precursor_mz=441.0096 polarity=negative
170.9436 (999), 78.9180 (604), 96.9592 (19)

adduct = [M-H]-
neutral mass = 442.0164
formula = C20H15BrN2O5
groups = amide, benzene ring, furan, aryl bromide
smiles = O=C(NN=Cc1ccc(COc2ccc(Br)cc2)o1)c1ccc2c(c1)OCO2
instrument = Orbitrap ID-X
collision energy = NCE 45%
